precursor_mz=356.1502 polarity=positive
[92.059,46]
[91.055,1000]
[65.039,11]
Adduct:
[M+H]+
MolecularFormula:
C20H21NO5
Putative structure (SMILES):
O=C(O)CC1COCCN1C(=O)c1ccc(OCc2ccccc2)cc1
Compound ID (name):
2-{4-[4-(benzyloxy)benzoyl]morpholin-3-yl}acetic acid
Instrument:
Bruker timsTOF Pro 2
Which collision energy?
60 eV
CCS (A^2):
189.6
